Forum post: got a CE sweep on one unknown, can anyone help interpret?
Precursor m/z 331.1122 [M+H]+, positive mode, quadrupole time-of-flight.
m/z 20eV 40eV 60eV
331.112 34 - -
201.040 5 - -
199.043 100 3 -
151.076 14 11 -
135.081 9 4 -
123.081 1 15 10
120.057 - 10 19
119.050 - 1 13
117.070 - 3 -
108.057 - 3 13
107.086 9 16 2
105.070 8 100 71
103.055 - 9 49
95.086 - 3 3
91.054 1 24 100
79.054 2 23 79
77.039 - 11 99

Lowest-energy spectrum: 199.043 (C9H11O3S+) on top. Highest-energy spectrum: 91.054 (C7H7+) on top.
Molecular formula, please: C17H18N2O3S
Identify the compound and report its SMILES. COc1cc(C)c(C)cc1S(=O)(=O)n1c(C)nc2ccccc21
